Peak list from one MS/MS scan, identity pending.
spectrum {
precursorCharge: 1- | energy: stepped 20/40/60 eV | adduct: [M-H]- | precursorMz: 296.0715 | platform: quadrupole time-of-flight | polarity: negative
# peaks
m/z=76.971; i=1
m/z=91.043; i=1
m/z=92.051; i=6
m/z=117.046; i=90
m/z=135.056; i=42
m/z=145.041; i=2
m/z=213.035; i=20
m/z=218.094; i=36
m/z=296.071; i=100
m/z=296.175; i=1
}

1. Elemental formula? C12H15N3O4S
2. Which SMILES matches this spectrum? O=S(C)(=O)Nc1ccccc1C(=O)NC1CNC(=O)C1
3. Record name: 2-methanesulfonamido-N-(5-oxopyrrolidin-3-yl)benzamide
